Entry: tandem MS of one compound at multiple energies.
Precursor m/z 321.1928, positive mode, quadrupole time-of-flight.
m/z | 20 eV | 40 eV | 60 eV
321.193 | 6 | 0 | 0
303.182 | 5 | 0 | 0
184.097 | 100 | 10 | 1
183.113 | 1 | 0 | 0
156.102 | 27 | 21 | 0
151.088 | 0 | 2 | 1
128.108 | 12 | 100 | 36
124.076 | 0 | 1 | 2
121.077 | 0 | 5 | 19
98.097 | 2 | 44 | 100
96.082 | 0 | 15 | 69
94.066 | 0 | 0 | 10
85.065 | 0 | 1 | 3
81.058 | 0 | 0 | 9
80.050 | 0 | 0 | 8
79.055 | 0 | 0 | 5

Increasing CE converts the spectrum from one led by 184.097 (C9H14NO3+) to one led by 98.097 (C6H12N+).
Give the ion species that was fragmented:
[M+H]+
Assigned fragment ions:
184.097 C9H14NO3+, 156.102 C8H14NO2+, 128.108 C7H14NO+, 121.077 C7H9N2+, 98.097 C6H12N+, 96.082 C6H10N+
Formula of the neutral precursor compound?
C16H24N4O3
SMILES:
COC1CCCCN(CC(=O)NCCc2nccnc2C)C1=O
